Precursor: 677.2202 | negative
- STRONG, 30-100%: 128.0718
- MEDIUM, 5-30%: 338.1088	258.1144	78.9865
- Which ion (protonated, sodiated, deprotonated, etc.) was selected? [2M-H]-
- What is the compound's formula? C16H21NO5S
- Formula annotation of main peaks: 258.1144 C15H16NO3-; 128.0718 C6H10NO2-; 78.9865 CH3O2S-
- Translate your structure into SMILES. CS(=O)(=O)C(Cc1ccccc1)C(=O)N1CCC(C(=O)O)CC1
- Which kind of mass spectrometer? Bruker timsTOF Pro 2
- Energy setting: 60 eV
- Collision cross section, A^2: 254.8
